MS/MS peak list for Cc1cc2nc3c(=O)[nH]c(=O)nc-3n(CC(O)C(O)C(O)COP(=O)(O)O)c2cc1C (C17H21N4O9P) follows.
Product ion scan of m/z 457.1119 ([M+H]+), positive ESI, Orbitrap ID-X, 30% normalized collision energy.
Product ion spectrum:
439.1009 , 26
359.1342 , 59
341.1242 , 17
243.0871 , 100
117.0542 , 37
99.0436 , 26
98.9838 , 13
81.0331 , 41
